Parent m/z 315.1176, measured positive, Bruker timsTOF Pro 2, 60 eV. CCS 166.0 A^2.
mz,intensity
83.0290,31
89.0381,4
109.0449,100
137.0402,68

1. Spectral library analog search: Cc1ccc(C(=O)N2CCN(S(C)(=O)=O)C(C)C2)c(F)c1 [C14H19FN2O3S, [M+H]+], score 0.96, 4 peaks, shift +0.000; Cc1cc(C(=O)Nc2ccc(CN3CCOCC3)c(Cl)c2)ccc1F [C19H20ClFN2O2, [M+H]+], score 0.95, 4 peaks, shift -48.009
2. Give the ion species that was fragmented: [M+H]+
3. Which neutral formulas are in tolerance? C14H19FN2O3S (+0.9 ppm), C22H15FO (-1.2 ppm), C16H20ClFO3 (+5.8 ppm), C12H19ClN6S (+7.3 ppm), C11H23O8P (-8.7 ppm); 52 CHNOPSFCl formulas within 10 ppm
4. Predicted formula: C14H19FN2O3S
5. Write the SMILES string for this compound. Cc1ccc(F)c(C(=O)N2CCCC(CS(N)(=O)=O)C2)c1
6. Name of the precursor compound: [1-(2-fluoro-5-methylbenzoyl)piperidin-3-yl]methanesulfonamide
